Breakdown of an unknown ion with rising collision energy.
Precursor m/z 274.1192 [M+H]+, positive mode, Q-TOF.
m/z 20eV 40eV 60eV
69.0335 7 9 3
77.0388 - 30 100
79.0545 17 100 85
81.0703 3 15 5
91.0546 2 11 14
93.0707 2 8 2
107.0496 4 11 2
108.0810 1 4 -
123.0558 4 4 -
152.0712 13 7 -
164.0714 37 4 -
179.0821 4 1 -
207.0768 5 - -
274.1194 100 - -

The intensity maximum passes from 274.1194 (C14H16N3O3+) at low energy to 77.0388 (C6H5+) at high energy.
1. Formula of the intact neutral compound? C14H15N3O3
2. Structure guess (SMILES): O=C1C2CC=CCC2C(=O)N1Cc1noc(C2CC2)n1
